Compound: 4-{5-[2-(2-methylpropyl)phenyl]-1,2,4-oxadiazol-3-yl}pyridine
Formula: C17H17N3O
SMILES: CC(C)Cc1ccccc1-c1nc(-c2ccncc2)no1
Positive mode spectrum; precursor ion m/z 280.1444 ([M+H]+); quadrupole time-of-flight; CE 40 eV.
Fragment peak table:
dominant [over 30%] | 121.040
intermediate [5 to 30%] | 79.042 105.045
minor [up to 5%] | 118.042 280.144
